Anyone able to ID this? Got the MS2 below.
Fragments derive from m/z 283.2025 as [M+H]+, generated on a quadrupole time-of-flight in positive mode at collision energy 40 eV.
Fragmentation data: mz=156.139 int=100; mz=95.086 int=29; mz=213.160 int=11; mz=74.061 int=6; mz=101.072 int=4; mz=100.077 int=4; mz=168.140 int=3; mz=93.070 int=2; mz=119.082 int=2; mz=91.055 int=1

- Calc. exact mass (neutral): 282.1943
- What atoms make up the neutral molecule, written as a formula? C15H26N2O3
- What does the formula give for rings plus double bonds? 4
- Annotated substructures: amide
- Which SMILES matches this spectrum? CCCC(=O)NCC(=O)N1CCOCC2(CCCC2)C1
